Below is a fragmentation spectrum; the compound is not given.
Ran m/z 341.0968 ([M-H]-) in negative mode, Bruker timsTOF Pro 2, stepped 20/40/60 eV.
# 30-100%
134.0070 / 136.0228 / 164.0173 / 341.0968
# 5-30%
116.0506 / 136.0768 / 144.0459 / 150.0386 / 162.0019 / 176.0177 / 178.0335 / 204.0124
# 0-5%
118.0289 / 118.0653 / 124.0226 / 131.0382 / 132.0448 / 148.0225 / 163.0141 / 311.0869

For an [M-H]- ion, the uncharged species has mass 341.0968 + 1.0073 = 342.1041 Da.
We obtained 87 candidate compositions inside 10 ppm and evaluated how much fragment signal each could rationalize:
C18H18N2O3S +0.8 ppm, 96%
C15H19FN2O4S -2.6 ppm, 96%
C13H19ClN6OS +3.3 ppm, 98%
C12H19N6O2PS +3.8 ppm, 99%
Parsimony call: C18H18N2O3S (+0.8 ppm, RDBE 11) beats C12H19N6O2PS, which covers the fragments equally but needs more heteroatom kinds.
Going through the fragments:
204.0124 C10H6NO2S-, loss of C8H11NO
178.0335 C9H8NOS-, loss of C9H9NO2
164.0173 C8H6NOS-, loss of C10H11NO2
136.0228 C7H6NS-, loss of C11H11NO3
134.0070 C7H4NS-, loss of C11H13NO3
Final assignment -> N-[4-(2-hydroxyethyl)phenyl]-2-(3-oxo-3,4-dihydro-2H-1,4-benzothiazin-4-yl)acetamide, C18H18N2O3S, c1cc(CCO)ccc1NC(=O)CN1C(=O)CSc2ccccc21
